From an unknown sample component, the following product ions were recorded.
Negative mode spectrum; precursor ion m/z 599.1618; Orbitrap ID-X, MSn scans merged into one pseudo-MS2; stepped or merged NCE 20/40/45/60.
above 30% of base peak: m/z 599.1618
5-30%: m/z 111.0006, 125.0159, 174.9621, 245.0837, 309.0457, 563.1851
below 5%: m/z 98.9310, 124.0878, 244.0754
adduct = [M-H]-
formula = C31H29ClN6O3S
class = Diazines / Pyrimidines and pyrimidine derivatives
groups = secondary amine, aniline nitrogen, sulfonamide, benzene ring, pyridine, piperidine, pyrimidine
smiles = O=S(=O)(Nc1cccc2c(Oc3ncccc3-c3ccnc(NC4CCCNC4)n3)c(C)ccc12)c1ccccc1Cl
name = Kira8
